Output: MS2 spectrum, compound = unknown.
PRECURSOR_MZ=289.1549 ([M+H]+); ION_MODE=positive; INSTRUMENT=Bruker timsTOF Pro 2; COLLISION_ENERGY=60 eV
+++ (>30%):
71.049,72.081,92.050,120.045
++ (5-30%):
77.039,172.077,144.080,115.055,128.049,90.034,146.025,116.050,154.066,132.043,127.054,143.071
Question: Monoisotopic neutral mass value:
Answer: 288.1474
Question: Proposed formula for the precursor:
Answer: C16H21N2O3+
Question: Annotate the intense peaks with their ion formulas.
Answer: 172.077 C11H10NO+, 144.080 C10H10N+, 128.049 C9H6N+, 120.045 C7H6NO+, 92.050 C6H6N+, 77.039 C6H5+, 72.081 C4H10N+, 71.049 C4H7O+
Question: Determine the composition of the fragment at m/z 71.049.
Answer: C4H7O+
Question: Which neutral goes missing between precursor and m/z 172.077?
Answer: C5H11NO2
Question: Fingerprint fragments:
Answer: 77.039 = phenyl
Question: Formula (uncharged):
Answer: C16H20N2O3
Question: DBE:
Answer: 8
Question: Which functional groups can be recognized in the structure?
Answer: amide, benzene ring, pyrrolidine
Question: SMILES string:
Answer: O=C(Nc1ccccc1C(=O)N1CCCC1)C1CCCO1
